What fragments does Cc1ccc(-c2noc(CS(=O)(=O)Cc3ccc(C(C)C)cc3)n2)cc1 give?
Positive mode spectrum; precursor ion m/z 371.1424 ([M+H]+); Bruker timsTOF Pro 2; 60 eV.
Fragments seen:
>30%: 91.055 [C7H7+]	105.070 [C8H9+]	133.102 [C10H13+]
5-30%: 115.055 [C9H7+]	117.070 [C9H9+]	118.078 [C9H10+]	131.086 [C10H11+]	133.070
Ion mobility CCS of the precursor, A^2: 179.5
